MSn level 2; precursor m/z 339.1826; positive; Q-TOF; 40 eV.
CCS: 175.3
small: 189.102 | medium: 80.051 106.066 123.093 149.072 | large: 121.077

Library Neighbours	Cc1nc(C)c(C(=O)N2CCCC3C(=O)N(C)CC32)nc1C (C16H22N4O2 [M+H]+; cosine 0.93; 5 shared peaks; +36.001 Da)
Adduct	[M+H]+
Formula	C19H22N4O2
Groups	amide; lactam; benzene ring
Smiles	Cc1nc(C)c(C(=O)N(C)C2CCN(c3ccccc3)C2=O)nc1C
